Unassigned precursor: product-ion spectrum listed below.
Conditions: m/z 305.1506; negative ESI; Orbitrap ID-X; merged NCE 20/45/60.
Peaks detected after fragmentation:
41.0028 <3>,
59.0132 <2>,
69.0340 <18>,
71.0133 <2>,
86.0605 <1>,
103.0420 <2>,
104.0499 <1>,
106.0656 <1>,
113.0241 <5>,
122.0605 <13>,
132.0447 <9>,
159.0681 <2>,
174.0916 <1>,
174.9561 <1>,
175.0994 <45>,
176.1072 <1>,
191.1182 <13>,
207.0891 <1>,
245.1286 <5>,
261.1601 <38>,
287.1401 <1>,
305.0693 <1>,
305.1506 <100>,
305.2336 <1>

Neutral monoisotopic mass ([M-H]-): 305.1506 + 1.0073 = 306.1579 Da
Formula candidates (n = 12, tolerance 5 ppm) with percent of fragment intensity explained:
C16H22N2O4 -0.3 ppm, 100%
C11H23ClN6O2 +2.5 ppm, 78%
C10H23N6O3P +3.1 ppm, 93%
C9H19FN8O3 +4.8 ppm, 70%
Going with C16H22N2O4 here - most fragments fit it, -0.3 ppm off, RDBE 7.
Observed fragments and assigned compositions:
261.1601 C15H21N2O2-, loss of carbon dioxide (CO2)
245.1286 C14H17N2O2-, loss of acetic acid (C2H4O2)
191.1182 C11H15N2O-, loss of C5H6O3
175.0994 C11H13NO-, loss of C5H8NO3
132.0447 C8H6NO-, loss of C8H15NO3
122.0605 C7H8NO-, loss of C9H13NO3
69.0340 C4H5O-, loss of C12H16N2O3
Spectrum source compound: O=C(O)CCCC(=O)Nc1ccc(CN2CCOCC2)cc1, C16H22N2O4.
